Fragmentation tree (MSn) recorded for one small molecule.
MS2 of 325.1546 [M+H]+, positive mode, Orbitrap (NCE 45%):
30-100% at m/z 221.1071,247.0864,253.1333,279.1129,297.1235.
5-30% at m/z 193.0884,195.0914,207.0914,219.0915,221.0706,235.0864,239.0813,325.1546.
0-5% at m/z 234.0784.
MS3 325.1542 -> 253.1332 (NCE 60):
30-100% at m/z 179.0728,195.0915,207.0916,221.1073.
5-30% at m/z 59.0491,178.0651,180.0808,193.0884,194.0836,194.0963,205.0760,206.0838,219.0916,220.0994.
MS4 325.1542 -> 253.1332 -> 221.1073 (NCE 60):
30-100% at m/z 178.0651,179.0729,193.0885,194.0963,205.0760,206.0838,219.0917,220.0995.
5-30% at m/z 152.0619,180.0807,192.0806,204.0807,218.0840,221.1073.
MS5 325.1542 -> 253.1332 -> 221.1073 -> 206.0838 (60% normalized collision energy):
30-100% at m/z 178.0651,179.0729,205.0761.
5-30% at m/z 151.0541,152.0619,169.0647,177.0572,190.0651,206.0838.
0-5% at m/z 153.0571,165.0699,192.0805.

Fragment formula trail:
C19H21N2O3+ -(C3H4O2)-> C16H17N2O+ -(CH4O)-> C15H13N2+ -(CH3)-> C14H10N2+
Question: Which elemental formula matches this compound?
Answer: C19H20N2O3
Question: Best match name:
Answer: ethyl 4-[(2-methoxyethyl)amino]benzo[h]quinoline-3-carboxylate
Question: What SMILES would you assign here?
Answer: CCOC(=O)c1cnc2c(ccc3ccccc32)c1NCCOC
